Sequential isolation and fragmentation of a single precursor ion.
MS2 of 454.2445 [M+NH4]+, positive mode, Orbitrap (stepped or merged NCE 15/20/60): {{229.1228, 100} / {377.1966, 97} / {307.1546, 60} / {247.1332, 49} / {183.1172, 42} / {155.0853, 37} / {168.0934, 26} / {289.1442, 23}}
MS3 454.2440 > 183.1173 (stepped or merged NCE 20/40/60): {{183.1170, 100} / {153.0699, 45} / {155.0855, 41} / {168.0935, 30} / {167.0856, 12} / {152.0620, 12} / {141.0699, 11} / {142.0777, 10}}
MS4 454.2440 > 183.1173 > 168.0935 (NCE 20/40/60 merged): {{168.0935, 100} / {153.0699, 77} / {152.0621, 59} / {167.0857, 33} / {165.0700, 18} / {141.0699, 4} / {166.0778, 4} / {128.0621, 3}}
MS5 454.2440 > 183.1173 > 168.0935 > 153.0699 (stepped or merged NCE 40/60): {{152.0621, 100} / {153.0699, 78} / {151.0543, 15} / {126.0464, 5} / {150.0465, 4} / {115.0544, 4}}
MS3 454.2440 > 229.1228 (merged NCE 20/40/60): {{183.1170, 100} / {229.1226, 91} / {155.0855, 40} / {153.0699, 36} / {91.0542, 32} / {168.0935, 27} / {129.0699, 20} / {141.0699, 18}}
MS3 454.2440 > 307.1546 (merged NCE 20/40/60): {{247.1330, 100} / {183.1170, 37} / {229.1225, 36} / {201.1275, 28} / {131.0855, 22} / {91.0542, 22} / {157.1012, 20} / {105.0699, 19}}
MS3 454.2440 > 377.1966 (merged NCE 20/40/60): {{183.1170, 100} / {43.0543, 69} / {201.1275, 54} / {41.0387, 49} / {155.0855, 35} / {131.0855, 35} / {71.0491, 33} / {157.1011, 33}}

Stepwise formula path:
C23H36NO8+ -(C8H19NO6)-> C15H17O2+
C23H36NO8+ -(C6H13NO3)-> C17H23O5+
C23H36NO8+ -(C2H7NO2)-> C21H29O6+
{"formula": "C23H32O8", "class": "Terpene lactones", "smiles": "C=C1C(=O)OC2CC(COC(=O)C(C)C)=C(C(C)CCCOC(C)=O)C(OC(C)=O)C12"}
